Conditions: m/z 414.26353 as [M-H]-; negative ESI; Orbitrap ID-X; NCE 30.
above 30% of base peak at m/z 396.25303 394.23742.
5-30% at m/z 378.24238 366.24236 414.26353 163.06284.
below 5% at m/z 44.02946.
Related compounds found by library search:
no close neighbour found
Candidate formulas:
C26H38FNS (-0.2 ppm), C19H38N5O3P (-1.0 ppm), C23H36F3NO2 (+2.4 ppm), C25H37NO4 (-3.5 ppm), C21H41N3OS2 (+4.1 ppm); 18 CHNOPSFCl formulas within 5 ppm
Chemical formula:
C25H37NO4
What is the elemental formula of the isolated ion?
C25H36NO4-
Based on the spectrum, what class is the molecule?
Benzyl alcohols
Functional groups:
phenol; alcohol; secondary amine; benzene ring
Inferred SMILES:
c1ccccc1CCCCOCCCCCCNCC(O)c1ccc(O)c(CO)c1
What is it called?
salmeterol
